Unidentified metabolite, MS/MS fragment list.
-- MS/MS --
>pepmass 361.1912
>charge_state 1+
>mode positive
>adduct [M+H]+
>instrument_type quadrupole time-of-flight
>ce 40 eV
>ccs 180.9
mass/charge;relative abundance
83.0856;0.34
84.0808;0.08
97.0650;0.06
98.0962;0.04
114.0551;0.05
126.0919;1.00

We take [M+H]+, so the intact neutral weighs 361.1912 - 1.0073 = 360.1839 Da.
Only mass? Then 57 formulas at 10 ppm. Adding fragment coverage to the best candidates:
C23H24N2O2 +0.4 ppm, 100%
C15H25F5N2O2 +0.8 ppm, 100%
C13H22F2N8O2 +1.5 ppm, 100%
C10H23F3N8O3 -1.7 ppm, 100%
C15H28N4O4S +2.2 ppm, 100%
C15H28N4O4S and C23H24N2O2 explain the fragments about equally well. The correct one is C15H28N4O4S (+2.2 ppm, RDBE 4).
Fragment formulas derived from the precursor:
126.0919 C7H12NO+, loss of C8H17N3O3S
98.0962 C6H12N+, loss of C9H17N3O4S
97.0650 C6H9O+, loss of C9H20N4O3S
84.0808 C5H10N+, loss of C10H19N3O4S; tetrahydropyridinium (piperidine type)
83.0856 C6H11+, loss of C9H18N4O4S
The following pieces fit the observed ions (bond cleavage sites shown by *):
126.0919 *C(=O)N1CCC(C)CC1
98.0962 *N1CCC(C)CC1
84.0808 *C1CCN(*)CC1
83.0856 *CCC(C)CC*
Result: 4-{[4-(4-methylpiperidine-1-carbonyl)piperazin-1-yl]sulfonyl}morpholine | C15H28N4O4S | CC1CCN(C(=O)N2CCN(S(=O)(=O)N3CCOCC3)CC2)CC1
